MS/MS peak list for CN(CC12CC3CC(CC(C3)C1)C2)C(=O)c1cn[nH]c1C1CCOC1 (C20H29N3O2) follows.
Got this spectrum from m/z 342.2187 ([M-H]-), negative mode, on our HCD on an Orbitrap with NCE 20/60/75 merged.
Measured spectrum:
Mass         RA [%]       assignment
342.219      100          C20H28N3O2-
312.208      36           C19H26N3O-
296.140      3
162.067      6            C8H8N3O-
148.051      4            C7H6N3O-
133.040      11           C7H5N2O-
121.040      5            C6H5N2O-
